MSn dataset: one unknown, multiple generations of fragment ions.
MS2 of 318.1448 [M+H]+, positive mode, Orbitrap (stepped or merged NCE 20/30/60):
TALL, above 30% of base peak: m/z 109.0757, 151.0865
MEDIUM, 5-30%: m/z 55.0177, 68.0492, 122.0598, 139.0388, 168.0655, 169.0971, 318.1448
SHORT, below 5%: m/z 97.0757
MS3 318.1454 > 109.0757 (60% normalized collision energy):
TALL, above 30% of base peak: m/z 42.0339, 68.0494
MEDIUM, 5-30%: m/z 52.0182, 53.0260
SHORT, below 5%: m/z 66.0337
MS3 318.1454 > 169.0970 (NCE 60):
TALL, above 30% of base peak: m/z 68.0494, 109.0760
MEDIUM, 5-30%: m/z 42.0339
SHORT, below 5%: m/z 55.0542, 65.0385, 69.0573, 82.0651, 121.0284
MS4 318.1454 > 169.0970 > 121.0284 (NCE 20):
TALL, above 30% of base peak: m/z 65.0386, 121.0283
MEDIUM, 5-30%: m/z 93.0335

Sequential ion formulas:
C16H20N3O4+ -(C10H11NO4)-> C6H9N2+
Formula	C16H19N3O4
Smiles	C(=O)(CCc1cn(C)nc1C)N1CCc2occc2C1C(=O)O
